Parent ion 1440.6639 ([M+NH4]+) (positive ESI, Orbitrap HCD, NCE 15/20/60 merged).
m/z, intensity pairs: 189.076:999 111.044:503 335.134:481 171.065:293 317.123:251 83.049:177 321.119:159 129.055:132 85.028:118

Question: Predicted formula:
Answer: C66H102O33
Question: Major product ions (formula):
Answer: 189.076 C8H13O5+; 171.065 C8H11O4+; 129.055 C6H9O3+; 85.028 C4H5O2+; 83.049 C5H7O+
Question: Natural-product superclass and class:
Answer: Terpenoids; Triterpenoids; Oleanane triterpenoids
Question: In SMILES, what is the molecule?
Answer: CC(=O)OC1C(C)OC(OC(=O)C23CCC(C)(C)CC2C2=CCC4C5(C)CCC(OC6OC(C(=O)O)C(O)C(O)C6OC6OC(CO)C(O)C(O)C6O)C(C)(C=O)C5CCC4(C)C2(C)CC3O)C(OC2OC(C)C(OC3OCC(O)C(O)C3O)C(O)C2O)C1OC1OC(CO)C(O)C1O
Question: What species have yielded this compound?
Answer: Gypsophila vaccaria
